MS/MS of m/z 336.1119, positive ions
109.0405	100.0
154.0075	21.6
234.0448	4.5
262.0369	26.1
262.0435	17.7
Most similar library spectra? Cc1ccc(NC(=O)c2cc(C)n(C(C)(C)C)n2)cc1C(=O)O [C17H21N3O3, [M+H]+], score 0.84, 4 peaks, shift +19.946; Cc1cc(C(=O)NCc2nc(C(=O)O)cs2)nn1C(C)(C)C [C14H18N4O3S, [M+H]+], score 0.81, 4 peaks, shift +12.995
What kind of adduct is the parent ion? [M+H]+
Q: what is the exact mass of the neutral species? 335.1037
Formulas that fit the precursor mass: C16H18ClN3O3 (+2.8 ppm), C8H22ClN5O5S (+4.8 ppm), C13H19ClF5NO (-8.7 ppm); 74 CHNOPSFCl formulas within 10 ppm
MolecularFormula: C16H18ClN3O3
Which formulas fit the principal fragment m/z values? 262.0369 C12H9ClN3O2+, 234.0448 C11H9ClN3O+, 109.0405 C5H5N2O+
What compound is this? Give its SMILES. Cc1c(C(=O)Nc2ccc(Cl)c(C(=O)O)c2)cnn1C(C)(C)C
Instrument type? Bruker timsTOF Pro 2
Which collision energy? 40 eV
CCS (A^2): 265.1
